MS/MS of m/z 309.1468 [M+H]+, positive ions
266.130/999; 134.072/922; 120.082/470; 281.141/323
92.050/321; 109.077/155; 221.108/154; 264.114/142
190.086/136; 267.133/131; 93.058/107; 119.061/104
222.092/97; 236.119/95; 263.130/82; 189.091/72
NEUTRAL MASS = 308.1386
CANDIDATE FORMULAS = C13H25FN2OS2 (+0.9 ppm), C16H16N6O (+3.1 ppm), C18H22F2S (-4.9 ppm), C14H26FO2PS (+6.5 ppm); 36 CHNOPSFCl formulas within 10 ppm
FORMULA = C16H16N6O
FRAGMENTS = 222.092 C15H12NO+, 221.108 C15H13N2+, 189.091 C8H9N6+, 120.082 C8H10N+, 119.061 C7H7N2+, 109.077 C6H9N2+, 93.058 C6H7N+, 92.050 C6H6N+
SMILES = O=C(NCc1ccccn1)C(Cc1ccccc1)n1cnnn1
NAME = 3-phenyl-N-[(pyridin-2-yl)methyl]-2-(1H-1,2,3,4-tetrazol-1-yl)propanamide
INSTRUMENT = Bruker timsTOF Pro 2
COLLISION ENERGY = 20 eV
CCS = 170.4
